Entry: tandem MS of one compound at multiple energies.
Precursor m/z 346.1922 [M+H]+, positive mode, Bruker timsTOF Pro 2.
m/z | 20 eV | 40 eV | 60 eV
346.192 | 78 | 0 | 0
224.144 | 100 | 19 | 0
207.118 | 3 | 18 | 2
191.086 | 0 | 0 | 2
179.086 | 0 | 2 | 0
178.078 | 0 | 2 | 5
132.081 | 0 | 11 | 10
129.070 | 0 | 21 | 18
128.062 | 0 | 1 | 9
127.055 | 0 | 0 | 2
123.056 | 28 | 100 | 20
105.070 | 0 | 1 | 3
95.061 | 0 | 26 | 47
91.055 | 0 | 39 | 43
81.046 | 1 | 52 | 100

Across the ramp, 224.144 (C16H18N+) is the base peak at the low end and 81.046 (C4H5N2+) at the high end.
Based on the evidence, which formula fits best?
C22H23N3O
Any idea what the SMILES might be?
O=C(CCc1c[nH]cn1)N1CCc2ccccc2C1Cc1ccccc1
